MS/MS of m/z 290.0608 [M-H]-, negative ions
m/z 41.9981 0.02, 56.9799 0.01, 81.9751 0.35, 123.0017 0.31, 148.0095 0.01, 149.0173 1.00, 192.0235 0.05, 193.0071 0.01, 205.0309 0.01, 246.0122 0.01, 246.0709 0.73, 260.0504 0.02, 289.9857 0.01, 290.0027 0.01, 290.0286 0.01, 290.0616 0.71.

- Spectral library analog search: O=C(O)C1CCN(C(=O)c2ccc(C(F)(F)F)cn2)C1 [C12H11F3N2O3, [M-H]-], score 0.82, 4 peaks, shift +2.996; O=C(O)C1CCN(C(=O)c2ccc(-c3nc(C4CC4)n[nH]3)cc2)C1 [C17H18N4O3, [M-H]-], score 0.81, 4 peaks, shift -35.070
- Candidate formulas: C8H16F2NO6P (-0.9 ppm), C13H13N3O3S (+1.1 ppm), C21H9NO (-1.2 ppm), C8H16F3N3OS2 (-2.1 ppm), C10H11F6NO2 (-4.5 ppm); 26 CHNOPSFCl formulas within 5 ppm
- Molecular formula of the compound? C13H13N3O3S
- Formula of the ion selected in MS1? C13H12N3O3S-
- Telltale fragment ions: 41.9981 = cyanate
- Please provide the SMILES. Cc1nsc2ncc(C(=O)N3CCC(C(=O)O)C3)cc12
- MS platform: Orbitrap ID-X
- Collision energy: NCE 20/30/60 merged
